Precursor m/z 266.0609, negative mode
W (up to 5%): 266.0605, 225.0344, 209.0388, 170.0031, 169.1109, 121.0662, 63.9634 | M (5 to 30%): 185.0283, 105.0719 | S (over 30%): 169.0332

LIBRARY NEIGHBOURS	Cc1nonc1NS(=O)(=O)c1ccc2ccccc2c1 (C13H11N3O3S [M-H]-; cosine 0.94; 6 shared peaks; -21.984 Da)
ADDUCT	[M-H]-
NEUTRAL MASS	267.0678
CANDIDATE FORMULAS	C11H13N3O3S (+1.6 ppm), C9H15FNO5P (+3.7 ppm), C11H16ClF2NS (+8.1 ppm); 28 CHNOPSFCl formulas within 10 ppm
FORMULA	C11H13N3O3S
FRAGMENTS	169.0332 C8H9O2S-, 105.0719 C8H9-, 63.9634 O2S-
SMILES	CCc1cccc(S(=O)(=O)Nc2nonc2C)c1
INSTRUMENT	Bruker timsTOF Pro 2
COLLISION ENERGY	20/40/60 eV combined
CCS	159.3
